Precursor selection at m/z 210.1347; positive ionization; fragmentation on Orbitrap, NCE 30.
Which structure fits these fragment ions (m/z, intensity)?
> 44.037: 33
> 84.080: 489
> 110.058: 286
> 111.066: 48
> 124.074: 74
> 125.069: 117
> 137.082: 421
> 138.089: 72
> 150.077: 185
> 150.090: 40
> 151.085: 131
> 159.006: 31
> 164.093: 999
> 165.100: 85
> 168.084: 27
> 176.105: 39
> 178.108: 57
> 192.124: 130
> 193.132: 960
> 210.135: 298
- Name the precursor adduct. [M+H]+
- Give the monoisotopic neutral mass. 209.1277
- Precursor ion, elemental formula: C9H16N5O+
- Major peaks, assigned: 193.132 C9H15N5+; 164.093 C7H10N5+; 137.082 C6H9N4+; 110.058 C4H6N4+; 84.080 C5H10N+
- Write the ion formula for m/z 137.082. C6H9N4+
- Name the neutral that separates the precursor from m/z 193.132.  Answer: HO
- Which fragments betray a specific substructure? 84.080 = tetrahydropyridinium (piperidine type)
- Candidate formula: C9H15N5O
- Anyone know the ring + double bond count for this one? 5
- Any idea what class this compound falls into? Organic nitrogen compounds > Organonitrogen compounds > Amines
- Moieties: piperidine; pyrimidine
- What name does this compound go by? minoxidil
- Candidate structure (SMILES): c1(=N)nc(N2CCCCC2)cc(N)n1O
